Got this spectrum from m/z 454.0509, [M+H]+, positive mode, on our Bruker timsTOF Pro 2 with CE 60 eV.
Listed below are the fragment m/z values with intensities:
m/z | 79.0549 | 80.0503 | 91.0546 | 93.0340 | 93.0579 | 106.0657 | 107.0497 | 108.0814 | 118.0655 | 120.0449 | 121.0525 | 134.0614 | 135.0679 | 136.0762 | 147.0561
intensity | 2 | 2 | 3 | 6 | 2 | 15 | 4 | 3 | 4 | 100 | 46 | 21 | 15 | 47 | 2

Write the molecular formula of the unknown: C18H17Cl2N5O3S. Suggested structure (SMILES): COc1ccccc1N(Cc1nnnn1C1CC1)S(=O)(=O)c1cc(Cl)ccc1Cl. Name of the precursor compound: 2,5-dichloro-N-[(1-cyclopropyl-1H-1,2,3,4-tetrazol-5-yl)methyl]-N-(2-methoxyphenyl)benzene-1-sulfonamide.
